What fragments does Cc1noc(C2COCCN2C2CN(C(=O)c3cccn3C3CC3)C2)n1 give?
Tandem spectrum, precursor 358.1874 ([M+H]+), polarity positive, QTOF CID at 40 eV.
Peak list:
m/z 77.040   4 C6H5+ / 79.055   9 / 82.029   4 C4H4NO+ / 94.030   3 C5H4NO+ / 95.062   2 C5H7N2+ / 100.076   3 C5H10NO+ / 106.066   100 C7H8N+ / 111.069   2 / 112.076   2 C6H10NO+ / 124.076   5 C7H10NO+ / 134.061   96 C8H8NO+ / 139.087   5 C7H11N2O+ / 163.087   2 C9H11N2O+ / 208.108   2 C10H14N3O2+ / 232.109   15 C12H14N3O2+
Ion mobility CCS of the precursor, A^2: 185.4
